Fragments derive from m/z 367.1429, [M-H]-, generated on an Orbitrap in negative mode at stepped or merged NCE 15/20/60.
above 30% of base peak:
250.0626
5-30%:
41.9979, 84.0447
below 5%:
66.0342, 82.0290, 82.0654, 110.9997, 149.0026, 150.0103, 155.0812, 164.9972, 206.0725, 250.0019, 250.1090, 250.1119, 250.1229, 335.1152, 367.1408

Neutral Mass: 368.1503
Precursor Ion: C18H24ClN2O4-
Diagnostic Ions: 41.9979 = cyanate
Formula: C18H25ClN2O4
Rdbe: 7
Groups: ester, amide, methoxy, benzene ring, aryl chloride
Smiles: c1cc(Cl)ccc1C(=O)NC(CC(C)C)C(=O)NCCCC(=O)OC
